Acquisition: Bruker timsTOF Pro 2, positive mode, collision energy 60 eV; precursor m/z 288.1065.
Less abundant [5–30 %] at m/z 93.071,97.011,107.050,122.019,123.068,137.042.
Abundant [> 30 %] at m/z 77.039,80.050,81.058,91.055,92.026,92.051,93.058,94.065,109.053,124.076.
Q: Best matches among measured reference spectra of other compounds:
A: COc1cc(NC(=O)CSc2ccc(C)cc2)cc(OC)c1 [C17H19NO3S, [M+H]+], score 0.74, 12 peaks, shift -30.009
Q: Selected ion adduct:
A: [M+H]+
Q: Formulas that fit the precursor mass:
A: C10H16F3NO5 (+4.1 ppm), C16H17NO2S (+4.3 ppm), C8H14ClN9O (-6.1 ppm), C9H17F3N3O2P (-6.4 ppm), C12H21Cl2F2N (-9.4 ppm); 31 CHNOPSFCl formulas within 10 ppm
Q: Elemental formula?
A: C16H17NO2S
Q: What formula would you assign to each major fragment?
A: 124.076 C7H10NO+, 93.058 C6H7N+, 92.026 C6H4O+, 91.055 C7H7+, 77.039 C6H5+
Q: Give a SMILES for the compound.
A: COc1cccc(NC(=O)CSc2ccc(C)cc2)c1
